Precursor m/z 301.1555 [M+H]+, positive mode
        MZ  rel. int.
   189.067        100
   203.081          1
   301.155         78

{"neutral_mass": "300.1474", "formula": "C17H20N2O3", "rdbe": "9", "smiles": "COC1CCC(OC(=O)c2ccc(-n3ccnc3)cc2)CC1", "name": "4-methoxycyclohexyl 4-(1H-imidazol-1-yl)benzoate", "instrument": "Bruker timsTOF Pro 2", "collision_energy": "20 eV", "ccs": "185.9"}
